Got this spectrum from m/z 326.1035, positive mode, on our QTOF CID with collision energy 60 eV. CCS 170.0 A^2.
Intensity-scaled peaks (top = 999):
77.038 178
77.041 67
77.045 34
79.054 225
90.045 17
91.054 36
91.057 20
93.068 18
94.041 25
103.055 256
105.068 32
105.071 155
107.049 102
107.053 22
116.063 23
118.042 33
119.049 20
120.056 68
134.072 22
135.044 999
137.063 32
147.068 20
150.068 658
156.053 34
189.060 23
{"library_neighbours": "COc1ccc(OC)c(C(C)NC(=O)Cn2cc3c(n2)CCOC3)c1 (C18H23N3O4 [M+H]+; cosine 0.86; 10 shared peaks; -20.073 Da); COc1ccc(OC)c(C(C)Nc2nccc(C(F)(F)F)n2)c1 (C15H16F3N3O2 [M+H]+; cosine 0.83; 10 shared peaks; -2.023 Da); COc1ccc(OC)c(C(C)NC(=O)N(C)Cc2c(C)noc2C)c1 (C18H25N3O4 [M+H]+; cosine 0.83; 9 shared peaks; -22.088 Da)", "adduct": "[M+Na]+", "candidate_formulas": "C13H21NO5S (+0.8 ppm), C15H18N3O2P (+2.0 ppm), C9H23ClN3O4P (+9.3 ppm); 39 CHNOPSFCl formulas within 10 ppm", "formula": "C13H21NO5S", "fragments": "150.068 C9H10O2+; 135.044 C8H7O2+; 120.056 C8H8O+; 107.049 C7H7O+; 105.071 C8H9+; 103.055 C8H7+; 79.054 C6H7+; 77.038 C6H5+", "smiles": "COCCS(=O)(=O)NC(C)c1cc(OC)ccc1OC"}
